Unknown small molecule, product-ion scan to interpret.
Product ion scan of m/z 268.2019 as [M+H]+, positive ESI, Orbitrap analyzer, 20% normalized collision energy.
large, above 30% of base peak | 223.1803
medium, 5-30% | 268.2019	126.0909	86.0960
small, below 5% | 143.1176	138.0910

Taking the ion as [M+H]+, the neutral mass is 268.2019 - 1.0073 = 267.1946 Da.
My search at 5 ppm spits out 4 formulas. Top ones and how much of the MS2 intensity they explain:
C14H25N3O2 -0.2 ppm, 100%
C7H25N9S -2.8 ppm, 4%
C9H26ClN7 +3.0 ppm, 4%
C11H26FN3O3 -4.5 ppm, 88%
Fragment-based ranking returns C14H25N3O2; error = -0.2 ppm, RDBE = 4.
Main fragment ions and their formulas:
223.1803 C13H23N2O+, loss of formamide (or NH3 + CO) (CH3NO)
143.1176 C7H15N2O+, loss of C7H11NO
126.0909 C7H12NO+, loss of C7H14N2O
86.0960 C5H12N+, loss of C9H14N2O2
Bond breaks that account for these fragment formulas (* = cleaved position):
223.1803 *C(C)(NCc1nc(C(C)(C)C)co1)C(C)C
143.1176 *CNC(C)(C(N)=O)C(C)C
126.0909 *c1nc(C(C)(C)C)co1
86.0960 *NC(*)(C)C(C)C
With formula C14H25N3O2, the structure that explains the spectrum is CC(C)C(C)(NCc1nc(C(C)(C)C)co1)C(N)=O.
